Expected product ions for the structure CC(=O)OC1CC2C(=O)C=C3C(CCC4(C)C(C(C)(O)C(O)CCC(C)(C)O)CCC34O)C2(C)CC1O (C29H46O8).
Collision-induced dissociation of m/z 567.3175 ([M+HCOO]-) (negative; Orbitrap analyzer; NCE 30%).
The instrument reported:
mz: 44.998 59.013 83.050 159.102 301.180 361.200 461.290 479.301 521.311
Height: 669 447 66 1000 91 72 371 101 325
ion: [CHO2-] [C2H3O2-] [C5H7O-] [C8H15O3-] [C19H25O3-] [C21H29O5-] [C27H41O6-] [C27H43O7-] [C29H45O8-]
